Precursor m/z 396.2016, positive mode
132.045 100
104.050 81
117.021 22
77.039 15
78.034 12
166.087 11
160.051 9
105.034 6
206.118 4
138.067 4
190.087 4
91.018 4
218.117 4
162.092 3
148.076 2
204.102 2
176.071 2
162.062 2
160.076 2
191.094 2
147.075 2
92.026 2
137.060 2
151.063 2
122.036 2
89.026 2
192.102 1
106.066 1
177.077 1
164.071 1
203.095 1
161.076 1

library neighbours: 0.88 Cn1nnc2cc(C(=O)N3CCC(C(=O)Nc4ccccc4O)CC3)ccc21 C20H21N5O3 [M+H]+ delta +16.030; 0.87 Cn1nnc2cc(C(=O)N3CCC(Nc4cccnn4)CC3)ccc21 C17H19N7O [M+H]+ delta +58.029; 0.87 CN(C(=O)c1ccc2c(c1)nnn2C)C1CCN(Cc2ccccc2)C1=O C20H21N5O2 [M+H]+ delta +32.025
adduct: [M+H]+
formula: C21H25N5O3
precursor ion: C21H26N5O3+
fragments: 206.118 C12H16NO2+, 166.087 C9H12NO2+, 160.051 C8H6N3O+, 132.045 C8H6NO+, 105.034 C7H5O+, 104.050 C7H6N+, 78.034 C5H4N+, 77.039 C6H5+
rdbe: 12
smiles: COc1cc(OC)cc(N2CCC(CNC(=O)c3ccc4c(c3)nnn4C)C2)c1
name: N-{[1-(3,5-dimethoxyphenyl)pyrrolidin-3-yl]methyl}-1-methyl-1H-1,2,3-benzotriazole-5-carboxamide
instrument: Bruker timsTOF Pro 2
collision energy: 60 eV
ccs: 202.6
